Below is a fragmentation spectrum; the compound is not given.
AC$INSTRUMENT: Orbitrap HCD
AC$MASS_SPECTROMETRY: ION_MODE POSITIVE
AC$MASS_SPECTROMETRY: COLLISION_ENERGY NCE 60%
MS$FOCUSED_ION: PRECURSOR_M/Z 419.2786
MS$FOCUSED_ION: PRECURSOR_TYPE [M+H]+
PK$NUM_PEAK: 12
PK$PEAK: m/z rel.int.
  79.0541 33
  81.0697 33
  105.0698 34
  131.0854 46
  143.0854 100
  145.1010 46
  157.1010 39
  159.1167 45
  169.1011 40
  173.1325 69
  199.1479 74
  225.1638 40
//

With [M+H]+ as the ion type, we get M = 419.2786 - 1.0073 = 418.2713.
Taking C25H38O5 from the 23 candidates at 5 ppm (-1.4 ppm error, RDBE 7).
Assign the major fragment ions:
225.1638 C17H21+, loss of C8H18O5
199.1479 C15H19+, loss of C10H20O5
173.1325 C13H17+, loss of C12H22O5
169.1011 C13H13+, loss of C12H26O5
159.1167 C12H15+, loss of C13H24O5
157.1010 C12H13+, loss of C13H26O5
145.1010 C11H13+, loss of C14H26O5
143.0854 C11H11+, loss of C14H28O5
131.0854 C10H11+, loss of C15H28O5
The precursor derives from simvastatin (C25H38O5), SMILES CCC(C)(C)C(=O)OC1CC(C)C=C2C=CC(C)C(CCC3CC(O)CC(=O)O3)C21.
Exact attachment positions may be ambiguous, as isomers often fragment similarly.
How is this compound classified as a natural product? Polyketides > Cyclic polyketides
Taxa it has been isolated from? Neosartorya udagawae, Aspergillus udagawae
